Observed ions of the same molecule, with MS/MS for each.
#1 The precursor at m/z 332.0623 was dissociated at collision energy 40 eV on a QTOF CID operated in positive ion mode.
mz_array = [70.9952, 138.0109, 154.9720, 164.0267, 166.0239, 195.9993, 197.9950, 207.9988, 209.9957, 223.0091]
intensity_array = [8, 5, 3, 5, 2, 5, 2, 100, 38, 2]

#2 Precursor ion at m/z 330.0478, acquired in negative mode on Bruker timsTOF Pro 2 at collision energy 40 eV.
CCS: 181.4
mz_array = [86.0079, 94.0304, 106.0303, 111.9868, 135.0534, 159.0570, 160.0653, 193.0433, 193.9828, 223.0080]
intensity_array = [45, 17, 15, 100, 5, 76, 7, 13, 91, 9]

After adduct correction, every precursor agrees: 331.0550 from 332.0623 as [M+H]+; 331.0551 from 330.0478 as [M-H]-.
formula: C16H14ClN3OS
fragments: from the [M+H]+ precursor, 207.9988 C10H7ClNS+; 195.9993 C9H7ClNS+
smiles: N#CC1(CC(=O)NCc2cnc(-c3ccc(Cl)cc3)s2)CC1
